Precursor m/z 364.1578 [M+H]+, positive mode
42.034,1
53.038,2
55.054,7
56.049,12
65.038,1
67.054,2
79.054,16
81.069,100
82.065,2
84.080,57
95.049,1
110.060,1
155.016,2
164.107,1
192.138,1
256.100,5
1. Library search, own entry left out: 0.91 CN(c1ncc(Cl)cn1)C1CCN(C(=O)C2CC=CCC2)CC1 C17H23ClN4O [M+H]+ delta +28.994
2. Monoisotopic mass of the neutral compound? 363.1504
3. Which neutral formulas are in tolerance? C19H25NO4S (+0.3 ppm), C13H26N5O3PS (+3.1 ppm), C10H25N3O11 (+4.4 ppm), C9H26FN7O3S2 (-4.8 ppm), C15H24F2N3O3P (-5.0 ppm); 37 CHNOPSFCl formulas within 5 ppm
4. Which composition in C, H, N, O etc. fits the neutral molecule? C19H25NO4S
5. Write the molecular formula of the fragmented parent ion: C19H26NO4S+
6. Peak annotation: 84.080 C5H10N+; 81.069 C6H9+; 79.054 C6H7+; 56.049 C3H6N+; 55.054 C4H7+
7. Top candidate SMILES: C1CC(S(=O)(=O)c2ccc(OC)cc2)CCN1C(=O)C1CC=CCC1
8. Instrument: Orbitrap ID-X
9. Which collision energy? NCE 60%
